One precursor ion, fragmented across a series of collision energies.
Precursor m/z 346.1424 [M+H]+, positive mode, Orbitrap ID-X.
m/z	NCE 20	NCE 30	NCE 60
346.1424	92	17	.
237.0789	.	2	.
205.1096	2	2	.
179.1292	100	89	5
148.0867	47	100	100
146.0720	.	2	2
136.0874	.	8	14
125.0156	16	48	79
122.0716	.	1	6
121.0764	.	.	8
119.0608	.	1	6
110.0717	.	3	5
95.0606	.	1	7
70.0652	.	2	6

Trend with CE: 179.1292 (C9H15N4+) dominant early, 148.0867 (C8H10N3+) dominant late.
Main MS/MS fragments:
179.1292 C9H15N4+, 148.0867 C8H10N3+, 136.0874 C7H10N3+, 125.0156 C7H6Cl+
Neutral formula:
C17H20ClN5O
Molecular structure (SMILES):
Cc1ccc(N2CC(N(C)C(=O)NCc3ccc(Cl)cc3)C2)nn1
